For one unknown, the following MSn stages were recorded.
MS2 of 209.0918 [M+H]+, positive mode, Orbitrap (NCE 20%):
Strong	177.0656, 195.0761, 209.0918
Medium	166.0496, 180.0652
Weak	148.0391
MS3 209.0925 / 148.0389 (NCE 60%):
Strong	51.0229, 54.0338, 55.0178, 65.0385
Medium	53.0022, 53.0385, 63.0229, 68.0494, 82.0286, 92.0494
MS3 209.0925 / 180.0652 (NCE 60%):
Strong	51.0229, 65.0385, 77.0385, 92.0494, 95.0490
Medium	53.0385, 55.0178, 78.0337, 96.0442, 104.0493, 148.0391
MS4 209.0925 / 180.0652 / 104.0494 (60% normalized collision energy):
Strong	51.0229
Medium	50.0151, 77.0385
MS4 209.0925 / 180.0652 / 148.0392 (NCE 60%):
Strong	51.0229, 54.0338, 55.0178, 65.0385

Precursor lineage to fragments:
C10H13N2O3+, minus C2H7NO gives C8H6NO2+
C10H13N2O3+, minus CH3N gives C9H10NO3+, minus C2H4O3 gives C7H6N+
C10H13N2O3+, minus CH3N gives C9H10NO3+, minus CH4O gives C8H6NO2+
1. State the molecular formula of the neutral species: C10H12N2O3
2. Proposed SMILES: COC(=O)c1c[nH]c2c(c1=O)CNCC2
